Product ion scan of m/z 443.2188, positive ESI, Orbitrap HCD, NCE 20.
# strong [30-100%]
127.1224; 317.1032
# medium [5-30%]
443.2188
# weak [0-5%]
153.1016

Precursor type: [M+H]+
Which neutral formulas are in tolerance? C25H26N6O2 (-0.5 ppm), C11H29F3N8O7 (+0.9 ppm), C24H36ClFO2S (+1.5 ppm), C16H31F5N2O6 (+2.9 ppm), C20H34F3O5P (+4.4 ppm); 73 CHNOPSFCl formulas within 5 ppm
Chemical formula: C25H26N6O2
Any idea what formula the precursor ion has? C25H27N6O2+
Substructure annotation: methoxy; tertiary amine; aniline nitrogen; urea; benzene ring; pyrrolidine; pyrimidine
Please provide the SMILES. O=C(Nc1cc2c(Nc3cccc(C#C)c3)ncnc2cc1OC)N1CC2CCN(C)C2C1
What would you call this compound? Theliatinib
